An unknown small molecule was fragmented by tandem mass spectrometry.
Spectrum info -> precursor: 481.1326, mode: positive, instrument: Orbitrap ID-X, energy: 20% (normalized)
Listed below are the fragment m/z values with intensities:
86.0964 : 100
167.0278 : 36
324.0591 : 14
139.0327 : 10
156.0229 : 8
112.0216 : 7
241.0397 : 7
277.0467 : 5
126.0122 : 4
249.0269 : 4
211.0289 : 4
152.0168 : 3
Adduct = [M]+
Formula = C19H25N6O5S2+
Groups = carboxylic acid; amide; lactam; quaternary ammonium; thioether; pyrrolidine; thiazole
Name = cefepime
Smiles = C1(C[N+]2(C)CCCC2)=C(C(=O)O)N2C(=O)C(NC(=O)C(=NOC)c3csc(N)n3)C2SC1
